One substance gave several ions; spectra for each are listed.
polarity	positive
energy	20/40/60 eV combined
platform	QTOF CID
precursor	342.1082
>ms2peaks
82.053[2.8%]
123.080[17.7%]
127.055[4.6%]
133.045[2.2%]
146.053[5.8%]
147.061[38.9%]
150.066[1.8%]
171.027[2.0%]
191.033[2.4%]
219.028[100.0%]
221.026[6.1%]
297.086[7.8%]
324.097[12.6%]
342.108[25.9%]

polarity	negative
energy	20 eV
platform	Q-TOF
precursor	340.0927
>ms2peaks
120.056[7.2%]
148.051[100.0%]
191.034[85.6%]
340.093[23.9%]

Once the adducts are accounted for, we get 341.1009 from 342.1082 as [M+H]+, 341.1000 from 340.0927 as [M-H]-.
Question: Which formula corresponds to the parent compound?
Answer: C18H16FN3OS
Question: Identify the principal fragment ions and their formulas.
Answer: from the [M+H]+ precursor, 324.097 C18H15FN3S+; 219.028 C12H8FOS+
Question: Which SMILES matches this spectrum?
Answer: Cc1nccc(CNC(=O)c2cc(-c3ccc(F)cc3)c(C)s2)n1
